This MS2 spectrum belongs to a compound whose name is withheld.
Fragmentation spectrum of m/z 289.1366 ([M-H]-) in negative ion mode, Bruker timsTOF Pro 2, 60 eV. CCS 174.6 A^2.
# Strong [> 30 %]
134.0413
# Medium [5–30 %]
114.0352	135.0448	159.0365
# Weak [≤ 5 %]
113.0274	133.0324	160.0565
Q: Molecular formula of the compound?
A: C16H19FN2O2
Q: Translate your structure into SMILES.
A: C1COC(C)(C)CC1NC(=O)c1c[nH]c2cc(F)ccc12
Q: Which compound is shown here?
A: N-(2,2-dimethyloxan-4-yl)-6-fluoro-1H-indole-3-carboxamide
